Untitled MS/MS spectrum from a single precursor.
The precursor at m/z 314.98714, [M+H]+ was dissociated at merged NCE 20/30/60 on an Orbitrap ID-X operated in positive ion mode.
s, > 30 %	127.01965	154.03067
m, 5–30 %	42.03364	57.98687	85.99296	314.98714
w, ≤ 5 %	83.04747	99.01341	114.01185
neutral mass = 313.9796
precursor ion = C11H9Cl2N4OS+
fragments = 154.03067 C5H6N4S+
formula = C11H8Cl2N4OS
rdbe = 9
groups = benzene ring, aryl chloride
name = 2,4-dichlorophenyl (3-methyl[1,2,4]triazolo[3,4-b][1,3,4]thiadiazol-6-yl)methyl ether
smiles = Cc1nnc2sc(COc3ccc(Cl)cc3Cl)nn12
